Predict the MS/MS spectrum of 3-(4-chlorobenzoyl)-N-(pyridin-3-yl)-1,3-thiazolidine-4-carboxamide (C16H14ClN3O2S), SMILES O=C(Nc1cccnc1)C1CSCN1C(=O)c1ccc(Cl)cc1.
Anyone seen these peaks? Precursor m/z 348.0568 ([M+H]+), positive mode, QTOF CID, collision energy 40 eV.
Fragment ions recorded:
Intense (over 30%) | 138.9952
Moderate (5 to 30%) | 95.0615, 111.0002, 121.0401, 215.0383, 233.0478
Faint (up to 5%) | 107.0613
